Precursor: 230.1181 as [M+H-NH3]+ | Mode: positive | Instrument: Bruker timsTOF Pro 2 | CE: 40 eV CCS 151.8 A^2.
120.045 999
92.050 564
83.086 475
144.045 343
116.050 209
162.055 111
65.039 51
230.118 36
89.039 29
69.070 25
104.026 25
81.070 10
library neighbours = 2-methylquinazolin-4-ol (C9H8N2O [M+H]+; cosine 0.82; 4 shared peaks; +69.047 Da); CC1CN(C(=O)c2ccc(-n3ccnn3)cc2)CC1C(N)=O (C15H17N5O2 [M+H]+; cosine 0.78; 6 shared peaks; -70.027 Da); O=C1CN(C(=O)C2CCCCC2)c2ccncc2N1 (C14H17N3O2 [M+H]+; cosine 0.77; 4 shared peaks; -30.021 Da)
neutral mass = 246.1368
formula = C14H18N2O2
fragments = 120.045 C7H6NO+, 92.050 C6H6N+, 83.086 C6H11+
groups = amide; benzene ring
smiles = NC(=O)c1ccccc1NC(=O)CC1CCCC1
